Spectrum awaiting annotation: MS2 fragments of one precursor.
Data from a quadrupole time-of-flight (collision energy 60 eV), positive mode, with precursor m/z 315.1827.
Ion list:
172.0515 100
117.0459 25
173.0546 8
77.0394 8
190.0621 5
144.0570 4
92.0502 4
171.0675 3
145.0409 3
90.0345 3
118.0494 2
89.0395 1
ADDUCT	[M+H]+
FORMULA	C17H22N4O2
SMILES	CC(C)N(C(=O)c1ncn(-c2ccccc2)n1)C1CCOCC1
